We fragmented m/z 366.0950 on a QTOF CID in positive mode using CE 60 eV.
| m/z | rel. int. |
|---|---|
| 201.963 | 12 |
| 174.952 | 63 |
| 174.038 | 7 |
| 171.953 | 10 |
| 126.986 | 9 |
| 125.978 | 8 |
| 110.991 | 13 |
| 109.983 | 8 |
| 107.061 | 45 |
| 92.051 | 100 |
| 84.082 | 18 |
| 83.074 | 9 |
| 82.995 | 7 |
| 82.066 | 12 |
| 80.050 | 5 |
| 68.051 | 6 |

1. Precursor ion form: [M+H]+
2. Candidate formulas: C10H18F3N3O6S (+2.4 ppm), C16H19N3O3S2 (+2.6 ppm), C11H17F2N7OS2 (-7.3 ppm), C13H15N7O4S (-7.9 ppm), C12H21ClN5O2PS (+9.6 ppm); 121 CHNOPSFCl formulas within 10 ppm
3. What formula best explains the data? C16H19N3O3S2
4. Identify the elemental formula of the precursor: C16H20N3O3S2+
5. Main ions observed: 174.952 C5H3O3S2+; 110.991 C5H3OS+; 107.061 C6H7N2+; 92.051 C6H6N+; 84.082 C5H10N+
6. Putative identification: 3-(piperidine-1-sulfonyl)-N-[(pyridin-3-yl)methyl]thiophene-2-carboxamide
7. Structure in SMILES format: O=C(NCc1cccnc1)c1sccc1S(=O)(=O)N1CCCCC1
